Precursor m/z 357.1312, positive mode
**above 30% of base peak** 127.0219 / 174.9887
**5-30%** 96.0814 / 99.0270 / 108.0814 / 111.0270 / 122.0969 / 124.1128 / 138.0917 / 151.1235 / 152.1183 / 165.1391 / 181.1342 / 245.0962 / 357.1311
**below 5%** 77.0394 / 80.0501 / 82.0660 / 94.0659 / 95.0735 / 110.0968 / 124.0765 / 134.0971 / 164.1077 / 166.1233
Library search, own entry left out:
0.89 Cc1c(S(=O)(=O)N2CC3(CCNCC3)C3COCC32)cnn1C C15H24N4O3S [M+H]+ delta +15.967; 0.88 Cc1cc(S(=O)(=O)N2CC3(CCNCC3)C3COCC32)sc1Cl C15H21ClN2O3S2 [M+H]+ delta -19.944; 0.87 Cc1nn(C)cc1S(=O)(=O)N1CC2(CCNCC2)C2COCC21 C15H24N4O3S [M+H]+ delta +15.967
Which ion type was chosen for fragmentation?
[M+H]+
Candidate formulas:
C12H21FN2O9 (+2.3 ppm), C16H24N2O3S2 (+3.1 ppm), C15H26ClFO4S (+4.2 ppm); 91 CHNOPSFCl formulas within 10 ppm
Proposed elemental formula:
C16H24N2O3S2
Proposed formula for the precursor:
C16H25N2O3S2+
For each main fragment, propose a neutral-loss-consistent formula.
245.0962 C10H17N2O3S+; 181.1342 C10H17N2O+; 174.9887 C6H7O2S2+; 151.1235 C9H15N2+; 122.0969 C8H12N+; 111.0270 C6H7S+; 108.0814 C7H10N+; 99.0270 C5H7S+
In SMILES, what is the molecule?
C1N(S(=O)(=O)c2sc(C)cc2C)C2COCC2C12CCNCC2
MS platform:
Bruker timsTOF Pro 2
CE:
40 eV
Collision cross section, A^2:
188.2
